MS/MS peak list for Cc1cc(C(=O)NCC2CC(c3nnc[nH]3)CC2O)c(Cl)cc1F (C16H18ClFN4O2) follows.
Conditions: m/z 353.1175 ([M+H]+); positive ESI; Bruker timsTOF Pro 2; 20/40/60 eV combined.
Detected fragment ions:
107.0297/5
133.0640/3
136.0879/3
143.0065/28
148.0879/39
171.0019/100
188.0283/2
335.1069/50
353.1179/12
CCS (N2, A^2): 181.9
